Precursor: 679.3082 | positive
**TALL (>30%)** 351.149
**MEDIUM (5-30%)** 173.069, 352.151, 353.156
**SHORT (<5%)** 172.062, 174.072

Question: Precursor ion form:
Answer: [2M+Na]+
Question: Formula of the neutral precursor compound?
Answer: C19H21FN2O2
Question: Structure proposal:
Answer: CC(CC(=O)N1CCCc2cc[nH]c(=O)c21)Cc1cccc(F)c1
Question: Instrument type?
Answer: Bruker timsTOF Pro 2
Question: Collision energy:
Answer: 60 eV
Question: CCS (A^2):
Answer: 248.9
